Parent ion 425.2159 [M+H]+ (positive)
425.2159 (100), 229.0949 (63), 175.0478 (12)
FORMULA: C21H27F3N4O2
FRAGMENTS: 229.0949 C11H12F3N2+; 175.0478 C7H6F3N2+
SMILES: CC(=O)N1CCN(CC#CCOC2CCN(c3cccc(C(F)(F)F)n3)CC2)CC1
INSTRUMENT: Orbitrap ID-X
COLLISION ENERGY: 20% (normalized)
